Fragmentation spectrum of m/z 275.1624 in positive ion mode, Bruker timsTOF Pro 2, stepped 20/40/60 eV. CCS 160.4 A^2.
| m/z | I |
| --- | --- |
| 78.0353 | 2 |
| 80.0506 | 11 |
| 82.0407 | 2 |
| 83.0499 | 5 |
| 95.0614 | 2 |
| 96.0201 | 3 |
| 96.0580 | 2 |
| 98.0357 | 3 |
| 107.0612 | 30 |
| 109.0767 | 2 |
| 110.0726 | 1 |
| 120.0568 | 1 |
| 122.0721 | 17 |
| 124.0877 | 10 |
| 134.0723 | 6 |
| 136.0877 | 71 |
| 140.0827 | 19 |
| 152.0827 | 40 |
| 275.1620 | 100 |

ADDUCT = [M+H]+
FRAGMENTS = 152.0827 C7H10N3O+, 140.0827 C6H10N3O+, 136.0877 C7H10N3+, 134.0723 C7H8N3+, 124.0877 C6H10N3+, 122.0721 C6H8N3+, 107.0612 C6H7N2+, 80.0506 C5H6N+
FORMULA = C13H18N6O
SMILES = Cc1cnc(C)c(NCC2CCOC2c2ncn[nH]2)n1
